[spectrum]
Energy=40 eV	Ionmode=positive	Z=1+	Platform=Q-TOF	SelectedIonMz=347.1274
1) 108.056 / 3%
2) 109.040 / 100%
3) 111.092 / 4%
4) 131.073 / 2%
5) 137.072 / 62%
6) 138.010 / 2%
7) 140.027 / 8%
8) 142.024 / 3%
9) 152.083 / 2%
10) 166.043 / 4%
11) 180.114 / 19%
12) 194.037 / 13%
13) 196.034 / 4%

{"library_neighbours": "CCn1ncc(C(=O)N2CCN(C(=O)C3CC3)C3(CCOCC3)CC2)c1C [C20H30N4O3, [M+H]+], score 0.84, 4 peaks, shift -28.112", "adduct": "[M+H]+", "candidate_formulas": "C17H19ClN4O2 (+1.4 ppm), C23H19FS (+2.8 ppm), C17H21F3O2S (-3.8 ppm), C18H22N2OS2 (+8.0 ppm); 88 CHNOPSFCl formulas within 10 ppm", "formula": "C17H19ClN4O2", "fragments": "194.037 C10H9ClNO+, 180.114 C9H14N3O+, 140.027 C7H7ClN+, 137.072 C7H9N2O+, 109.040 C5H5N2O+", "smiles": "CCn1nc(C)cc1C(=O)NC1CCN(c2cccc(Cl)c2)C1=O", "name": "N-[1-(3-chlorophenyl)-2-oxopyrrolidin-3-yl]-1-ethyl-3-methyl-1H-pyrazole-5-carboxamide"}
